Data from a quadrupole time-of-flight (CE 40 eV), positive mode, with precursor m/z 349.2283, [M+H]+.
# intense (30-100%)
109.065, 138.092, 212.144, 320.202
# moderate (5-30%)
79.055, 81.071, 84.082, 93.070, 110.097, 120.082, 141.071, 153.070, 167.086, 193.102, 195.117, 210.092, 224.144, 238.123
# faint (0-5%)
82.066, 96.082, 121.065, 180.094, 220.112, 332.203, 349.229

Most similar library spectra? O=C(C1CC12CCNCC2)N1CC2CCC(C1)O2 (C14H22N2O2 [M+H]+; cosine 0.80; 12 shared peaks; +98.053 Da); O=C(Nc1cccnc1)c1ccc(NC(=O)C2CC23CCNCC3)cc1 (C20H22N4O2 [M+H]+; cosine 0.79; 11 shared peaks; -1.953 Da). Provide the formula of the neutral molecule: C23H28N2O. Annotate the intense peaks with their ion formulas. 320.202 C22H26NO+; 238.123 C16H16NO+; 212.144 C15H18N+; 210.092 C14H12NO+; 138.092 C8H12NO+; 109.065 C7H9O+; 84.082 C5H10N+; 81.071 C6H9+. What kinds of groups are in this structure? amide; secondary amine; benzene ring; piperidine. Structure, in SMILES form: O=C(C1CC12CCNCC2)N1CCC(c2cccc3ccccc23)CC1.
